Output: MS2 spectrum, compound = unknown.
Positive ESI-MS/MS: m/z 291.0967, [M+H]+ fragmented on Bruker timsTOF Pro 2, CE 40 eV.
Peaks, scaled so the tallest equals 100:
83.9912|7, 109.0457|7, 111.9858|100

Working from [M+H]+: M = 291.0967 - 1.0073 = 290.0894 Da.
Of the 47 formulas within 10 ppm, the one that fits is C15H15FN2OS (+1.8 ppm, RDBE 9).
Sub-formulas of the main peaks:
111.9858 C4H2NOS+, loss of C11H14FN
109.0457 C7H6F+, loss of C8H10N2OS; fluorobenzyl
Substructure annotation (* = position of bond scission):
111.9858 *C(=O)c1cscn1
109.0457 *Cc1ccc(F)cc1
It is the C15H15FN2OS compound drawn as O=C(c1cscn1)N1CCC(Cc2ccc(F)cc2)C1.
